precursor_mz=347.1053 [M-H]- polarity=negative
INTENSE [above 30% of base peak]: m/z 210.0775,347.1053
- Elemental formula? C18H13FN6O
- Any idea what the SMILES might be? Cc1c(C(=O)Nc2ccc(F)cc2)cnc2nc(-c3cccnc3)nn12
- Molecule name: N-(4-fluorophenyl)-7-methyl-2-(3-pyridinyl)[1,2,4]triazolo[1,5-a]pyrimidine-6-carboxamide
- MS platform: Orbitrap ID-X
- Energy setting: 20% (normalized)
